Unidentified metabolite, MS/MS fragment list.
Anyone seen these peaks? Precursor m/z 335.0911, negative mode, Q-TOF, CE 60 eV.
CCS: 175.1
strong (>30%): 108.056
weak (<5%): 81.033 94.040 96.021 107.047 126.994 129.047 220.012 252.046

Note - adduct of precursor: [M-H]-
What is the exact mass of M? 336.0989
Parent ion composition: C15H16ClN4O3-
Annotate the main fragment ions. 108.056 C5H6N3-, 96.021 C3H2N3O-, 94.040 C4H4N3-
What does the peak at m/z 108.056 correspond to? C5H6N3-
Going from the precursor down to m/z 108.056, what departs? C10H10ClNO3
Identify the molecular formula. C15H17ClN4O3
Ring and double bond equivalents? 9
Substructures: amide, methoxy, benzene ring, aryl chloride
Give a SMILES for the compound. COc1cc(C(=O)NCC2CCC(c3ncn[nH]3)O2)ccc1Cl
